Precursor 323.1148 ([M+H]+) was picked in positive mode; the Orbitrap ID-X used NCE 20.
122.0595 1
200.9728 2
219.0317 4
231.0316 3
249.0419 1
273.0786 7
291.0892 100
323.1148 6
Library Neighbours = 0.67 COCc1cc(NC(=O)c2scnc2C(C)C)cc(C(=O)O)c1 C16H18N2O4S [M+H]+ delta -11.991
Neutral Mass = 322.1084
Candidate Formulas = C14H23FO3S2 (+0.8 ppm), C16H19ClN2O3 (-2.8 ppm), C17H14N4O3 (+2.9 ppm), C13H19FO8 (+3.5 ppm), C9H19ClN8OS (-4.9 ppm); 31 CHNOPSFCl formulas within 5 ppm
Formula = C16H19ClN2O3
Name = METHYL 8-CHLORO-4-[(3-METHYLBUTYL)AMINO]-2-OXO-1,2-DIHYDROQUINOLINE-3-CARBOXYLATE
Smiles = COC(=O)c1c(NCCC(C)C)c2cccc(Cl)c2[nH]c1=O
